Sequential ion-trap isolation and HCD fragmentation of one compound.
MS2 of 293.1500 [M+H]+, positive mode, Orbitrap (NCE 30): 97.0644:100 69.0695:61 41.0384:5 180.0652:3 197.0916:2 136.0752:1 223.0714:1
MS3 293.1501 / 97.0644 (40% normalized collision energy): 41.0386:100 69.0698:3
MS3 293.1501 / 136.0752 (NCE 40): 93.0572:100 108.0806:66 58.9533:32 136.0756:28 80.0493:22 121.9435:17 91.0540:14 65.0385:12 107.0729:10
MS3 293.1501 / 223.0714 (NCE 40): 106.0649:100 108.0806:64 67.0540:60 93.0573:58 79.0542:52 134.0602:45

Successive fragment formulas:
C15H21N2O4+, minus C9H12N2O3 gives C6H9O+
C15H21N2O4+, minus C7H11NO3 gives C8H10NO+
C15H21N2O4+, minus C5H10 gives C10H11N2O4+
{"formula": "C15H20N2O4", "smiles": "CCC1(C(=O)N2CCC(c3cc(C(=O)O)on3)CC2)CC1"}
